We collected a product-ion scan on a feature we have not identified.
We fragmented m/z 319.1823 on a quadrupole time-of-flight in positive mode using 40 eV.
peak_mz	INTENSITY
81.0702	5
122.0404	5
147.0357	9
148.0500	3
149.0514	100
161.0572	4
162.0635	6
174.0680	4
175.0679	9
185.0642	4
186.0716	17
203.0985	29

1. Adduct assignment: [M+H]+
2. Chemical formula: C18H23FN2O2
3. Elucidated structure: c1(C#N)cc(F)ccc1N1CCC(OCC2CCCCO2)CC1
